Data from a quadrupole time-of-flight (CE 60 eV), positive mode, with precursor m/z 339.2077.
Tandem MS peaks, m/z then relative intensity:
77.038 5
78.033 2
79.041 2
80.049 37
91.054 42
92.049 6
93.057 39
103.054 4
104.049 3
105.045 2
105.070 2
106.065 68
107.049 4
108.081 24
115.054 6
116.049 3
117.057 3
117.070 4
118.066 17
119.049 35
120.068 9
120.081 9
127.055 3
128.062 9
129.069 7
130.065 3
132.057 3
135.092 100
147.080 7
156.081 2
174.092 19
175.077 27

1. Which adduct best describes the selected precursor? [M+H]+
2. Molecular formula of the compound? C21H26N2O2
3. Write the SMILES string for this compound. C1(c2cccc(C(=O)N(CC)C(CC)c3ccncc3)c2)CCOC1
